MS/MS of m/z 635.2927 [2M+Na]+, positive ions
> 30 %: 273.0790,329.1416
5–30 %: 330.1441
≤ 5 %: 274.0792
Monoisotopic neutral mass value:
306.1514
What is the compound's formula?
C15H22N4OS
Assigned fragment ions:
329.1416 C15H22N4NaOS+, 273.0790 C11H14N4NaOS+
Identify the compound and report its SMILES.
Cc1csc(CNC(=O)c2c(C)nn(C(C)(C)C)c2C)n1
Which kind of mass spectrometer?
Bruker timsTOF Pro 2
Energy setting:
60 eV
Collision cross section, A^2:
250.3
